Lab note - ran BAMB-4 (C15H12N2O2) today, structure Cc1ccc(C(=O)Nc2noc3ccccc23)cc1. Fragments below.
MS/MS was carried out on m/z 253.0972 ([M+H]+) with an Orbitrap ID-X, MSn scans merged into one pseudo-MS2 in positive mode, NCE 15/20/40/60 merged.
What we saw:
# large (>30%)
65.0384, 91.0540, 119.0489, 253.0970
# medium (5-30%)
109.0645, 119.0598, 235.0865
# small (<5%)
51.0229, 63.0228
